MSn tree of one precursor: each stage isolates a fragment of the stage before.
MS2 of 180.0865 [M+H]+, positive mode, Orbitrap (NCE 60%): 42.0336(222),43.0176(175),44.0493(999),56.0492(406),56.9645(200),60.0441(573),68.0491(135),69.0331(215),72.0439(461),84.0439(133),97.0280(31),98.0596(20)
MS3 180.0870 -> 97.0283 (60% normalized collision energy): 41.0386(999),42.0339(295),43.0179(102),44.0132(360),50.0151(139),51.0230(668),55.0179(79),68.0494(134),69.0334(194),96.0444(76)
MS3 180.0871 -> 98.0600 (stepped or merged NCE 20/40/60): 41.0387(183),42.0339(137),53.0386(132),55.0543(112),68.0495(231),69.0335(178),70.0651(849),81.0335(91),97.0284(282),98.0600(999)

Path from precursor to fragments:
C6H14NO5+ -(CH9NO3)-> C5H5O2+
C6H14NO5+ -(CH6O4)-> C5H8NO+
Molecular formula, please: C6H13NO5. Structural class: Carbohydrates and carbohydrate conjugates. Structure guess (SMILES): NC(C=O)C(O)C(O)C(O)CO. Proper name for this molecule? (2R,3R,4S,5R)-2-amino-3,4,5,6-tetrahydroxyhexanal.
